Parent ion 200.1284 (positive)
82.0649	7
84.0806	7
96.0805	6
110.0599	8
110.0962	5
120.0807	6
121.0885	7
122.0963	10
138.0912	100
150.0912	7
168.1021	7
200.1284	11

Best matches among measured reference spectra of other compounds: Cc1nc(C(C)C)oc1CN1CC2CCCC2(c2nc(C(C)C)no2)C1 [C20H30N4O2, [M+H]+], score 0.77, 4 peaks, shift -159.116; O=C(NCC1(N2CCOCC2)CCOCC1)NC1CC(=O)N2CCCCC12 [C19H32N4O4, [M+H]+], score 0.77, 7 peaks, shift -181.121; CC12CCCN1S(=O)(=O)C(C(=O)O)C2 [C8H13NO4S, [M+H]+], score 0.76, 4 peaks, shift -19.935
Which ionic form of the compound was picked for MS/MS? [M+H]+
What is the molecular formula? C10H17NO3
Top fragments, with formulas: 168.1021 C9H14NO2+; 150.0912 C9H12NO+; 138.0912 C8H12NO+; 122.0963 C8H12N+; 121.0885 C8H11N+; 110.0599 C6H8NO+; 84.0806 C5H10N+; 82.0649 C5H8N+
Chemical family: Quinuclidines / Quinuclidones
Proposed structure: COCC1(CO)C(=O)C2CCN1CC2
Which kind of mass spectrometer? Orbitrap ID-X
Collision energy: 45% (normalized)
